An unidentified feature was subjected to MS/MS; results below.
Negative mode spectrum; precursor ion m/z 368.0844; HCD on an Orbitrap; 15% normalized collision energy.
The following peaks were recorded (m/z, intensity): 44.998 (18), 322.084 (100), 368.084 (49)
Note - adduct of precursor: [M+Cl]-. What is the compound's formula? C16H19N3O3S. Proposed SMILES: NC(=O)C1(O)CCN(C(=O)CCc2nc3ccccc3s2)CC1.
